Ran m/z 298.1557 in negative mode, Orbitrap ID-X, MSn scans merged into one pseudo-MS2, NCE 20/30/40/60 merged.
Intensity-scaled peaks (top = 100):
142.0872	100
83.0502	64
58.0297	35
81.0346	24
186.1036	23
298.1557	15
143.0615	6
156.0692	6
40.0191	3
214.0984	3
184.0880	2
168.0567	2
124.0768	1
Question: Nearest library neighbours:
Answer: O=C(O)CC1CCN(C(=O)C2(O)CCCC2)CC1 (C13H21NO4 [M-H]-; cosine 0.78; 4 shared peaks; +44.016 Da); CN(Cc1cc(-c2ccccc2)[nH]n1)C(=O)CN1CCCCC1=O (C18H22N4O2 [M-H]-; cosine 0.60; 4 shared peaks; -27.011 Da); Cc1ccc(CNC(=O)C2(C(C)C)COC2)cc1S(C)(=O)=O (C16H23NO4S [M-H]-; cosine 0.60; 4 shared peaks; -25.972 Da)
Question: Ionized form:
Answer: [M-H]-
Question: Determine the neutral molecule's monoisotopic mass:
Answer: 299.1634
Question: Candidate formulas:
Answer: C17H21N3O2 (-1.3 ppm), C12H22ClN7 (+1.5 ppm), C10H21N9S (-3.6 ppm), C10H18FN9O (+3.8 ppm), C12H24F3N3S (-4.4 ppm); 11 CHNOPSFCl formulas within 5 ppm
Question: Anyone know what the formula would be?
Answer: C17H21N3O2
Question: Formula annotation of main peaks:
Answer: 142.0872 C7H12NO2-, 83.0502 C5H7O-, 58.0297 C2H4NO-
Question: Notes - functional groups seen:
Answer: amide, alcohol, benzene ring, pyrazole
Question: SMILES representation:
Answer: [nH]1nc(-c2ccccc2)cc1CN(C)C(=O)C1(O)CCCC1
